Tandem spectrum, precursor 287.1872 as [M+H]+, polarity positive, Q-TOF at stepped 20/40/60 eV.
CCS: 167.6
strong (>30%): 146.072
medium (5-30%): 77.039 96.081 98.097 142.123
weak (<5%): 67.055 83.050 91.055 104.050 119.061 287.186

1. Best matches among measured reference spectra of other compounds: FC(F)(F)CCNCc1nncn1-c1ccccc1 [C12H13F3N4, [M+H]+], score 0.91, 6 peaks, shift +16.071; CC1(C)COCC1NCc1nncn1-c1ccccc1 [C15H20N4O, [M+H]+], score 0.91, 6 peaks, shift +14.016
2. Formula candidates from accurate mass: C8H24ClFN8 (+1.0 ppm), C16H22N4O (+2.0 ppm), C14H27N2O2P (-3.8 ppm), C10H24F2N4O3 (-6.0 ppm), C15H26O5 (+6.6 ppm); 11 CHNOPSFCl formulas within 10 ppm
3. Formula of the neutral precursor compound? C16H22N4O
4. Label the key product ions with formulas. 146.072 C8H8N3+; 142.123 C8H16NO+; 98.097 C6H12N+; 96.081 C6H10N+; 77.039 C6H5+
5. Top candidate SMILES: CCOC1CC(CNCc2nncn2-c2ccccc2)C1
